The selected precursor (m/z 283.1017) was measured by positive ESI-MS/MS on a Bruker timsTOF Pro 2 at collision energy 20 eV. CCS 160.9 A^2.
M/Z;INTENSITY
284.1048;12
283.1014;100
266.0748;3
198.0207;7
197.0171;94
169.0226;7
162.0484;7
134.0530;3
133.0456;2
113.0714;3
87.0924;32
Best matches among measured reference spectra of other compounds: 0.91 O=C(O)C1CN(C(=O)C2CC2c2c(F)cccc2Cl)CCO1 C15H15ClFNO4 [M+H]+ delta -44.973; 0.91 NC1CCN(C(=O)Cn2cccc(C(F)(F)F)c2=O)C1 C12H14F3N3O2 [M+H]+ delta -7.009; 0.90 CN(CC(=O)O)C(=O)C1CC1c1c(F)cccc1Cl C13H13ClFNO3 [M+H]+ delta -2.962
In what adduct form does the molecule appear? [M+H]+
Formulas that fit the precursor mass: C7H15F5N4S (+2.4 ppm), C14H16ClFN2O (+3.2 ppm), C13H21Cl2FO (-3.3 ppm); 31 CHNOPSFCl formulas within 10 ppm
Formula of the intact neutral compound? C14H16ClFN2O
Structural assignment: NC1CCN(C(=O)C2CC2c2c(F)cccc2Cl)C1
